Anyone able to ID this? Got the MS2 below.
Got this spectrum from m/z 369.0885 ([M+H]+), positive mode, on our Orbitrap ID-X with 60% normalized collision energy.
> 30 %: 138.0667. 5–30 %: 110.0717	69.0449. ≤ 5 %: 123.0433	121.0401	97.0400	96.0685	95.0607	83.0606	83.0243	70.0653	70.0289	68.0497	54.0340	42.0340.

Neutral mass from [M+H]+: 369.0885 - 1.0073 = 368.0812 Da.
75 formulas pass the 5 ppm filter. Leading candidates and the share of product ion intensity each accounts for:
C11H15ClF2N6O4 +0.2 ppm, 100%
C16H18Cl2N4O2 +1.5 ppm, 100%
C12H10F6N6O -2.2 ppm, 100%
C15H12N8O2S +2.3 ppm, 100%
C20H9FN6O -2.6 ppm, 100%
Coverage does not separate C16H18Cl2N4O2 from C12H10F6N6O; the formula is C16H18Cl2N4O2 (+1.5 ppm, RDBE 9).
Given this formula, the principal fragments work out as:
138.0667 C6H8N3O+, loss of C10H11Cl2NO
110.0717 C5H8N3+, loss of C11H11Cl2NO2
69.0449 C3H5N2+, loss of C13H14Cl2N2O2
Structural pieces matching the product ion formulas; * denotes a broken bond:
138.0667 *C(=O)Nc1cc(C)nn1C
110.0717 *Nc1cc(C)nn1C
The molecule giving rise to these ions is Cc1cc(NC(=O)N2CCOC(c3ccc(Cl)c(Cl)c3)C2)n(C)n1 (C16H18Cl2N4O2).
